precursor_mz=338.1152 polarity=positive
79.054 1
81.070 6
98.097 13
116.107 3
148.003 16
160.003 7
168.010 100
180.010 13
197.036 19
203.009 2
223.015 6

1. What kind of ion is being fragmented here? [M+H]+
2. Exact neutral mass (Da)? 337.1072
3. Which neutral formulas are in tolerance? C16H20NO5P (0.0 ppm), C13H18F3N3O2S (+2.2 ppm), C15H16F5NO2 (-6.5 ppm), C19H16FN3S (+9.0 ppm); 71 CHNOPSFCl formulas within 10 ppm
4. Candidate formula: C13H18F3N3O2S
5. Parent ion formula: C13H19F3N3O2S+
6. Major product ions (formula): 197.036 C6H8F3N2S+, 168.010 C5H5F3NS+, 148.003 C5H4F2NS+
7. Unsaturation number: 5
8. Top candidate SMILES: O=C(NCCc1nc(C(F)(F)F)cs1)NC1CCCCC1O
9. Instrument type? Bruker timsTOF Pro 2
10. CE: 40 eV
11. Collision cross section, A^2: 173.6
